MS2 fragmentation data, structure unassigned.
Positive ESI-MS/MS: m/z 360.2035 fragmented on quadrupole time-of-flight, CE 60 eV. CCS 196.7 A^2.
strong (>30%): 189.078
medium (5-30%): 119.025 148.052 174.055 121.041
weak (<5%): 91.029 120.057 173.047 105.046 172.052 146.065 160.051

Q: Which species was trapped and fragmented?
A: [M+H]+
Q: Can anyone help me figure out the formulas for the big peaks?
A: 189.078 C9H9N4O+, 121.041 C6H5N2O+, 91.029 C5H3N2+
Q: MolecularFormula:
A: C18H25N5O3
Q: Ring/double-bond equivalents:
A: 9
Q: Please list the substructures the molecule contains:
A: urea, pyridine, morpholine, pyrazole
Q: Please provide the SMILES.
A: Cc1nn(C)c2ncc(NC(=O)N3CC(C)OC4(CCOCC4)C3)cc12
Q: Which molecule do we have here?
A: N-{1,3-dimethyl-1H-pyrazolo[3,4-b]pyridin-5-yl}-2-methyl-1,9-dioxa-4-azaspiro[5.5]undecane-4-carboxamide
